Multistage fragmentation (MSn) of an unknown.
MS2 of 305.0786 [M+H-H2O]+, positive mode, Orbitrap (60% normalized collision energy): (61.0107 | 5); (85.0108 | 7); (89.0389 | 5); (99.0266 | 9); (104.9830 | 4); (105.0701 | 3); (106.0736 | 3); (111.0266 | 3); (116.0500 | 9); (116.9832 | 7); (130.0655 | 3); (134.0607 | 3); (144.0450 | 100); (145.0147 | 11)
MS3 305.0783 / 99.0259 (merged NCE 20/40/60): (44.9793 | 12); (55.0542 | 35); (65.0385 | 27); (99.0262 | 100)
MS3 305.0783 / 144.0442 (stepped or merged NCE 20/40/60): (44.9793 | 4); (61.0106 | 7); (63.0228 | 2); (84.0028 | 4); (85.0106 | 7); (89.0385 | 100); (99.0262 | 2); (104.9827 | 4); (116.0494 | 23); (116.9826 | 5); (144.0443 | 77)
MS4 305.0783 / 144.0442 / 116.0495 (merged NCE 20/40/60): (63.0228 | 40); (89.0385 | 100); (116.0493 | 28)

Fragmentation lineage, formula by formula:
C15H17N2OS2+, minus C10H10N2OS gives C5H7S+
C15H17N2OS2+, minus C6H11NS2 gives C9H6NO+, minus CO gives C8H6N+
Question: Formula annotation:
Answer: C15H18N2O2S2
Question: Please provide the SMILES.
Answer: O=C(NCC1(O)CSCCSC1)c1cc2ccccc2[nH]1
